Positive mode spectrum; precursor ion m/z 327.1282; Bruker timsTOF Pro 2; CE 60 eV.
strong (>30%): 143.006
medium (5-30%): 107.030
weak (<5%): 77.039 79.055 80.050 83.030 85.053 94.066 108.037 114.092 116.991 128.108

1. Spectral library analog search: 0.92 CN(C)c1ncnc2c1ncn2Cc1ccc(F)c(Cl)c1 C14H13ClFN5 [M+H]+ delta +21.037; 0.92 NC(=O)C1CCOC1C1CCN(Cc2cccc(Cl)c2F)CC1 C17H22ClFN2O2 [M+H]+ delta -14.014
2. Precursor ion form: [M+H]+
3. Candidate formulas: C12H21F2N2O4P (+0.7 ppm), C16H20ClFN2O2 (+3.6 ppm), C18H19N2O2P (+7.7 ppm); 54 CHNOPSFCl formulas within 10 ppm
4. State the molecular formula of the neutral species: C16H20ClFN2O2
5. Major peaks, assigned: 143.006 C7H5ClF+; 108.037 C7H5F+; 107.030 C7H4F+
6. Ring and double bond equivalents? 7
7. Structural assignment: O=C(Cc1ccc(F)cc1Cl)NCC1CN(C2CC2)CCO1
